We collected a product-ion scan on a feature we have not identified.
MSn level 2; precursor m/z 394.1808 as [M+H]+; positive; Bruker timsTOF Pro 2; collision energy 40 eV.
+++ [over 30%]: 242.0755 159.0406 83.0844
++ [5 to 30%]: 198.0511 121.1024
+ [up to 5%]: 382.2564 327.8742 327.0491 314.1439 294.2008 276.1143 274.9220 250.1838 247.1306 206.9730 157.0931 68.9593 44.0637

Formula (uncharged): C19H25ClFN5O. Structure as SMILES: CC(c1nnnn1C1CCCCC1)N1CCOC(c2ccc(F)c(Cl)c2)C1.
